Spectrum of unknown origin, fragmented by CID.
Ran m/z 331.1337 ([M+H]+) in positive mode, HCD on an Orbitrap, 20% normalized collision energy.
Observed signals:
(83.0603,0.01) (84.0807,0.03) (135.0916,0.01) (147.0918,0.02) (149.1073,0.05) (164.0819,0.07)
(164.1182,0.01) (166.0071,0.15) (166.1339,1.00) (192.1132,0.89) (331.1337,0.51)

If [M+H]+ is correct, the neutral compound is 331.1337 - 1.0073 = 330.1264 Da.
Within 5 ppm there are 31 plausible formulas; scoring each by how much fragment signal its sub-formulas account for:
C15H18N6OS +0.4 ppm, 100%
C14H20ClFN4O2 +1.6 ppm, 100%
C13H20FN4O3P +2.2 ppm, 100%
C12H19FN6O2S -3.0 ppm, 100%
C13H23N4O2PS -4.6 ppm, 100%
Parsimony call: C15H18N6OS (+0.4 ppm, RDBE 10) beats C14H20ClFN4O2, which covers the fragments equally but needs more heteroatom kinds.
Fragment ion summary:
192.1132 C10H14N3O+, loss of C5H5N3S
166.1339 C9H16N3+, loss of C6H3N3OS
166.0071 C6H4N3OS+, loss of C9H15N3
164.0819 C8H10N3O+, loss of C7H9N3S
149.1073 C9H13N2+, loss of C6H6N4OS
84.0807 C5H10N+, loss of C10H9N5OS; tetrahydropyridinium (piperidine type)
Fragment-to-structure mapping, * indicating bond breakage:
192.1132 *C(=O)N1CCC(c2cnn(C)c2)CC1
166.1339 *N1CCC(c2cnn(C)c2)CC1
166.0071 *C(=O)Nc1snc(C)c1C#N
149.1073 *CCC(CC*)c1cnn(C)c1
Conclusion: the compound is Cc1nsc(NC(=O)N2CCC(c3cnn(C)c3)CC2)c1C#N, formula C15H18N6OS.
